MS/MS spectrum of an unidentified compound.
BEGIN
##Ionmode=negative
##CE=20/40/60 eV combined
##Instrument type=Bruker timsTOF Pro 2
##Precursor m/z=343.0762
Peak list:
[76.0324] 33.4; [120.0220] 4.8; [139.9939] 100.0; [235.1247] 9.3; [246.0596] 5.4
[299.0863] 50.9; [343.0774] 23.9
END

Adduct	[M-H]-
Formula	C17H16N2O4S
Smiles	Cc1ccc(N(CCC#N)S(=O)(=O)c2ccc(C(=O)O)cc2)cc1
